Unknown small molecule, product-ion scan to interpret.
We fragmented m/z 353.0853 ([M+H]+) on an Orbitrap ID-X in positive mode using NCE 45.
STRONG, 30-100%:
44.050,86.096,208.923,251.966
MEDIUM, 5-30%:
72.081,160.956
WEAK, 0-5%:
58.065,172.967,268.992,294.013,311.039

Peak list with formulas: 208.923 C6H3Cl2O2S+; 86.096 C5H12N+; 44.050 C2H6N+
Give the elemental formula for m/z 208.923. C6H3Cl2O2S+
Which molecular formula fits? C14H22Cl2N2O2S
What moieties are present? secondary amine, sulfonamide, benzene ring, aryl chloride
Tentative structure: CC(C)NCCN(C(C)C)S(=O)(=O)c1ccc(Cl)cc1Cl
